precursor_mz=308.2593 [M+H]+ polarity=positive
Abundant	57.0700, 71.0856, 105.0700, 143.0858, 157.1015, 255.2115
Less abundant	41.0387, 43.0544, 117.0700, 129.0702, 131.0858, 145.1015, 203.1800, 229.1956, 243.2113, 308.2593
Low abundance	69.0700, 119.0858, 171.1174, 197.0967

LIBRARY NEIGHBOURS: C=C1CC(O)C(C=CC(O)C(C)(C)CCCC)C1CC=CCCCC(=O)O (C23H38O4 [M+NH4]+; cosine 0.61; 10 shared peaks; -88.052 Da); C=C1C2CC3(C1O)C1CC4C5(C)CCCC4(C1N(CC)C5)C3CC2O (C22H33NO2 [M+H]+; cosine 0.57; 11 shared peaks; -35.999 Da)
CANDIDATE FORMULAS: C12H33N7S (+0.7 ppm), C16H34FNO3 (-0.8 ppm), C19H33NO2 (+2.9 ppm)
FORMULA: C19H33NO2
FRAGMENTS: 255.2115 C19H27+, 143.0858 C11H11+, 105.0700 C8H9+, 71.0856 C5H11+, 57.0700 C4H9+
DIAGNOSTIC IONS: 57.0700 = butyl cation
CLASS: Amines
SMILES: CCCCCCCCc1ccc(CCC(N)(CO)CO)cc1
NAME: Fingolimod
INSTRUMENT: Orbitrap ID-X
COLLISION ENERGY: 30% (normalized)
